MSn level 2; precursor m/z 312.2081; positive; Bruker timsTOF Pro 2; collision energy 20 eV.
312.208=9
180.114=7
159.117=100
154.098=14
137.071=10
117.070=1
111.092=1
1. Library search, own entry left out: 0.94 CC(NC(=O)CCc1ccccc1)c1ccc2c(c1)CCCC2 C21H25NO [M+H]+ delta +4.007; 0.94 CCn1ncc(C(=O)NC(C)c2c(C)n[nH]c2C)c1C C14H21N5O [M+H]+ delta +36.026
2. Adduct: [M+H]+
3. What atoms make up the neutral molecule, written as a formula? C19H25N3O
4. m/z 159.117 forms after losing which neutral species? C7H11N3O
5. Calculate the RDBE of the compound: 9
6. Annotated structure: CC(NC(=O)N1CCC(C#N)CC1)c1ccc2c(c1)CCCC2
